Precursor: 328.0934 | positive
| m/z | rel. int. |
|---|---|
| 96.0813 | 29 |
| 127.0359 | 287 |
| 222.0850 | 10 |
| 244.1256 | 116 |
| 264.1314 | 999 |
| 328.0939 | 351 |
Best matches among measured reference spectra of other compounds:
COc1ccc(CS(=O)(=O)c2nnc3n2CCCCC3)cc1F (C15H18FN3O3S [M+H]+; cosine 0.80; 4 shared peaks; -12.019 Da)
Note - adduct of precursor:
[M+H]+
Possible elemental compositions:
C16H19ClFNOS (+0.4 ppm), C9H10F5N7O (-1.8 ppm), C14H15F2N3O2S (+2.5 ppm); 70 CHNOPSFCl formulas within 10 ppm
Molecular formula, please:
C14H15F2N3O2S
Product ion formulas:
127.0359 C7H5F2+
Annotated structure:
O=S(=O)(Cc1ccc(F)cc1F)c1nnc2n1CCCCC2
Which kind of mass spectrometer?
Bruker timsTOF Pro 2
Which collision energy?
20 eV
CCS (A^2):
165.0
